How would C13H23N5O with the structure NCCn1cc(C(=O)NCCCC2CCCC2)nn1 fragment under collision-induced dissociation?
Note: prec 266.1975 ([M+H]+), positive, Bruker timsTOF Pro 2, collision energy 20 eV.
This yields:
83.062 8
111.056 100
111.118 3 C8H15+
128.144 31 C8H18N+
195.150 14
223.156 9 C11H19N4O+
266.199 9 C13H24N5O+
CCS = 174.2
